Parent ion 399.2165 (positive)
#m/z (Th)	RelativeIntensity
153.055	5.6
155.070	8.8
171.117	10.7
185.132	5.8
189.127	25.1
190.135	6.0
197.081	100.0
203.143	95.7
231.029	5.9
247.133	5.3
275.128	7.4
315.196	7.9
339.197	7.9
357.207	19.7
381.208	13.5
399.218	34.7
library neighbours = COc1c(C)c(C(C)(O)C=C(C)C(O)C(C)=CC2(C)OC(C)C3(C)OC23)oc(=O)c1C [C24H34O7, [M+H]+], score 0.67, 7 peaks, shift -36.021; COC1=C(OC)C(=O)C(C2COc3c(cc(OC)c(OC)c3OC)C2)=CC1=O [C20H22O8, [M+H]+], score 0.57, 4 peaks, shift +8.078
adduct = [M+H-2H2O]+
candidate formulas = C24H34O7 (-0.2 ppm), C25H30N4O3 (-3.3 ppm), C15H33F3N6O3S (+3.8 ppm), C26H28F2N4 (+5.0 ppm); 53 CHNOPSFCl formulas within 5 ppm
formula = C24H34O7
fragments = 203.143 C14H19O+, 197.081 C10H13O4+, 189.127 C13H17O+
class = Fatty alcohols
np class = Polyketides / Linear polyketides / Open-chain polyketides
groups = alcohol; methoxy; epoxide
smiles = COc1c(C)c(C(C)(O)C(O)C(C)=CC(C)=CC2(C)OC(C)C3(C)OC23)oc(=O)c1C
name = Verrucosidinol
reported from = Penicillium aurantiogriseum
instrument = Orbitrap ID-X
collision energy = NCE 15
